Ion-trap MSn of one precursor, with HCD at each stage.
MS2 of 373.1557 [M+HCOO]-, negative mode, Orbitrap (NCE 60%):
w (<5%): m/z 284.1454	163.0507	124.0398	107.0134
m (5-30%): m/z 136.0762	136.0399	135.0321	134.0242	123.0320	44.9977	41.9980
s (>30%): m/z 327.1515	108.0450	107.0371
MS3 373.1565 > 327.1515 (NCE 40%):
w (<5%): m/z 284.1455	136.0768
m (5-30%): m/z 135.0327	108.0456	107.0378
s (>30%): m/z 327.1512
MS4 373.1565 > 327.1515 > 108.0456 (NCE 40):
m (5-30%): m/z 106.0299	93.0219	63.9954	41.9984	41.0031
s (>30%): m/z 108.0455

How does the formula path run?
C20H22FN2O4- -(CH2O2)-> C19H20FN2O2- -(C13H14FNO)-> C6H6NO-
1. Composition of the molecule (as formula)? C19H21FN2O2
2. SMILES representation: Cc1cc(=O)[nH]cc1C(=O)N1CCCC(c2ccc(F)cc2)CC1
